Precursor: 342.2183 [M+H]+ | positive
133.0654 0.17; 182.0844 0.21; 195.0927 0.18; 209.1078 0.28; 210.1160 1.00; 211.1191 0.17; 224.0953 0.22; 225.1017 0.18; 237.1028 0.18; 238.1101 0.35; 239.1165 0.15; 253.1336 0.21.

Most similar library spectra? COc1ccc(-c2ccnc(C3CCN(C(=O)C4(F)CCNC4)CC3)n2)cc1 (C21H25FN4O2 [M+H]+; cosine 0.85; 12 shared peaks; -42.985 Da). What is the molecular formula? C20H27N3O2. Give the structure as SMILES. CCC(O)CN1CCC(c2nccc(-c3ccc(OC)cc3)n2)CC1. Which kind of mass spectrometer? Bruker timsTOF Pro 2. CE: 60 eV. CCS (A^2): 184.6.
